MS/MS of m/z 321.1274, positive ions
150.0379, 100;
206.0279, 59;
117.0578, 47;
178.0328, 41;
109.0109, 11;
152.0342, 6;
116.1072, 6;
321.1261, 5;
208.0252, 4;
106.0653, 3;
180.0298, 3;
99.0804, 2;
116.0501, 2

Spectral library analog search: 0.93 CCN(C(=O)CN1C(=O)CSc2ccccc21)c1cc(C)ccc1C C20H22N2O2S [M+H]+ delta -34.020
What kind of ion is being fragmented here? [M+H]+
Neutral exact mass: 320.1195
What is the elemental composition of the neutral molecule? C16H20N2O3S
Inferred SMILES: CC(NC(=O)CN1C(=O)CSc2ccccc21)C1CCCO1
Instrument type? Bruker timsTOF Pro 2
Collision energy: stepped 20/40/60 eV
CCS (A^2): 167.5
